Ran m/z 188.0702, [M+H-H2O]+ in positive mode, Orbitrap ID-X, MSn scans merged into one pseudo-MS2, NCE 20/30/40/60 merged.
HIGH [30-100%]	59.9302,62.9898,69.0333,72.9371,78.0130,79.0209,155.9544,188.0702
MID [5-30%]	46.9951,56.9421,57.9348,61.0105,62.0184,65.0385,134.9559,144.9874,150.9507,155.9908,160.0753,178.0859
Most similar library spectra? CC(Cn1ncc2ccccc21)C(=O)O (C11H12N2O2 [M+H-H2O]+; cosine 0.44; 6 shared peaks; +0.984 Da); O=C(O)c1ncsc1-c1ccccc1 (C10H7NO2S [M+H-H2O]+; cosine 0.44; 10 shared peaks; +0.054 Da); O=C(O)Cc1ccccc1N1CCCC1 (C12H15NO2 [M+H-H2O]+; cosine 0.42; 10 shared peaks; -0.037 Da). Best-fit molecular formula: C11H11NO3. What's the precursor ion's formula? C11H10NO2+. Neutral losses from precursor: CO (carbon monoxide) to 160.0753. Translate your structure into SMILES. O=C(O)c1cccc(NC(=O)C2CC2)c1. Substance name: 3-[(cyclopropylcarbonyl)amino]benzoic acid.
